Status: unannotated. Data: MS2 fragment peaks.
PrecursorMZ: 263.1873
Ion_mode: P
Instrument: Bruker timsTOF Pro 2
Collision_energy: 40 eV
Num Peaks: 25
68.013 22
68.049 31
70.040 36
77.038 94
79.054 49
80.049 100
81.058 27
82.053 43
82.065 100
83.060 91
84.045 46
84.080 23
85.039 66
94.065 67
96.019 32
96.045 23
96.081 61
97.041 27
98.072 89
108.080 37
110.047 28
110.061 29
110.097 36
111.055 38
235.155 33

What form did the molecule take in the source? [M+H]+. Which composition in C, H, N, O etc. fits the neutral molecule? C14H22N4O. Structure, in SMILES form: C1CC(CN(CC2CC2)C(=O)c2cnnn2CC)C1.
